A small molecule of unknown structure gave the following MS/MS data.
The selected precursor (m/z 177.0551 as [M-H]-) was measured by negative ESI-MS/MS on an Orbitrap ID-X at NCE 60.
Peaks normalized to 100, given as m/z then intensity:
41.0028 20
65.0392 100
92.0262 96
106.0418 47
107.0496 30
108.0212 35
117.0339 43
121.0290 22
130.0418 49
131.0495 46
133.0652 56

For [M-H]- the neutral molecule weighs 177.0551 + 1.0073 = 178.0624.
How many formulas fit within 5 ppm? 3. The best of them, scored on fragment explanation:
C5H11ClN4O +1.3 ppm, 26%
C8H12F2S -2.3 ppm, 18%
C10H10O3 -3.5 ppm, 100%
C5H11ClN4O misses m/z 133.0652; C10H10O3 gets it as C9H9O-.
Top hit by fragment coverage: C10H10O3 [-3.5 ppm, RDBE 6]
Identify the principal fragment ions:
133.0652 C9H9O-, loss of carbon dioxide (CO2)
131.0495 C9H7O-, loss of formic acid (or H2O + CO) (CH2O2)
130.0418 C9H6O-, loss of CH3O2
117.0339 C8H5O-, loss of C2H4O2
107.0496 C7H7O-, loss of C3H2O2
106.0418 C7H6O-, loss of C3H3O2
92.0262 C6H4O-, loss of C4H5O2
65.0392 C5H5-, loss of C5H4O3
41.0028 C2HO-, loss of C8H8O2
Matched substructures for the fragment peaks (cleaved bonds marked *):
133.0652 *C1CC1c1cccc(O)c1
131.0495 *C1CC1c1cccc(O)c1
117.0339 *CC(*)c1cccc(O)c1
107.0496 *C(*)c1cccc(O)c1
Conclusion: 2-(3-hydroxyphenyl)cyclopropane-1-carboxylic acid, C10H10O3, c1(O)cccc(C2CC2C(=O)O)c1.
